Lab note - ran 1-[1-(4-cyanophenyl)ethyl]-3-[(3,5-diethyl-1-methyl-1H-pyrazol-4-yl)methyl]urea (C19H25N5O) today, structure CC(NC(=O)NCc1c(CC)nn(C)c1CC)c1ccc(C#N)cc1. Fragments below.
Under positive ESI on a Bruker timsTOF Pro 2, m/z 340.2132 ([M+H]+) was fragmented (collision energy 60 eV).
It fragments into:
mz: 123.0921,151.1237,139.1236,137.1078,136.1000,111.0920,135.0921,121.0764
I: 1.00,0.87,0.40,0.32,0.29,0.25,0.23,0.22
